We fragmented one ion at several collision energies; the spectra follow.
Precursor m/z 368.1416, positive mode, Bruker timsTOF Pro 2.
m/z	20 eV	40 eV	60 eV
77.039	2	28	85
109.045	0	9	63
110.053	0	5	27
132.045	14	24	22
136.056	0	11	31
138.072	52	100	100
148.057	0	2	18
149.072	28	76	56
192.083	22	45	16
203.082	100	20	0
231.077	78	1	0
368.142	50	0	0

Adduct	[M+H]+
Formula	C20H18FN3O3
Smiles	Cc1cc(N2CC(c3nc(COc4ccccc4)no3)CC2=O)ccc1F
